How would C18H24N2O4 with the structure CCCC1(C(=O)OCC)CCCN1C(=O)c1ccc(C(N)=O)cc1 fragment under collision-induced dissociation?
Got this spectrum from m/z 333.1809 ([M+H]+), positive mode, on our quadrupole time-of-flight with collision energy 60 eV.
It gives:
103.0183 ... 100 "C7H3O+"
148.0397 ... 38 "C8H6NO2+"
120.0447 ... 22 "C7H6NO+"
75.0234 ... 19 "C6H3+"
92.0499 ... 9 "C6H6N+"
74.0157 ... 4 "C6H2+"
CCS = 182.4
